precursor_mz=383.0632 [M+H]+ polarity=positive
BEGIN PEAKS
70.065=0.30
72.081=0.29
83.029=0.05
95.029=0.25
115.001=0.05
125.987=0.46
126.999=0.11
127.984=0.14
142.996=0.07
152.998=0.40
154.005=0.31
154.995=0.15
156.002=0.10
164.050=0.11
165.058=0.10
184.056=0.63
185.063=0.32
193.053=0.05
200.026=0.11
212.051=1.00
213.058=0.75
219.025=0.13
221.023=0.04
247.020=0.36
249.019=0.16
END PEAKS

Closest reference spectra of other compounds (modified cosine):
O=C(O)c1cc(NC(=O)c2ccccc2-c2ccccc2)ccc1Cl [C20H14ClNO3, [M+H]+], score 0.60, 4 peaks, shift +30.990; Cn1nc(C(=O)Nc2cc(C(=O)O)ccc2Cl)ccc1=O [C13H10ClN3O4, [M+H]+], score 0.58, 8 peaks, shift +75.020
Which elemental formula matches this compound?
C17H16ClFN2O3S
Formula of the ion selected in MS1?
C17H17ClFN2O3S+
Identify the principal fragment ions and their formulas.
193.053 C10H10ClN2+, 154.005 C7H5ClNO+, 142.996 C6H4FOS+, 115.001 C5H4FS+, 95.029 C6H4F+, 72.081 C4H10N+, 70.065 C4H8N+
Which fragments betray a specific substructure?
70.065 = pyrrolinium (proline/pyrrolidine immonium)
Can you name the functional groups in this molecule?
amide, aniline nitrogen, sulfonamide, benzene ring, pyrrolidine, aryl fluoride, aryl chloride
Propose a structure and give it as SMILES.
O=C(c1ccc(Cl)cc1NS(=O)(=O)c1ccccc1F)N1CCCC1
Instrument:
Bruker timsTOF Pro 2
Which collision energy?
60 eV
CCS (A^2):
178.1
